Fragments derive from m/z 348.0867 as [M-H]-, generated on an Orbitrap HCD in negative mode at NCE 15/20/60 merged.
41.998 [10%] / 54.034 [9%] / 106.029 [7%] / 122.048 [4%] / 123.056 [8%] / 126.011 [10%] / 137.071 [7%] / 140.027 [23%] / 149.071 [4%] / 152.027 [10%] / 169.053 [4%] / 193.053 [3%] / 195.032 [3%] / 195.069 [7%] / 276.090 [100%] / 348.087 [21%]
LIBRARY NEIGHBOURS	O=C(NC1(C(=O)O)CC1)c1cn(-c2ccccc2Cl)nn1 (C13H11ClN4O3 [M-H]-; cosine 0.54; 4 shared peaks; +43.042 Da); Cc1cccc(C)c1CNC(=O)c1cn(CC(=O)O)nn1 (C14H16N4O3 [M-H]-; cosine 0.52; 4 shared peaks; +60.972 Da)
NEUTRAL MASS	349.0942
FORMULA	C15H16ClN5O3
PRECURSOR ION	C15H15ClN5O3-
SMILES	O=C(O)Cn1cc(C(=O)N2CCN(c3cccc(Cl)c3)CC2)nn1
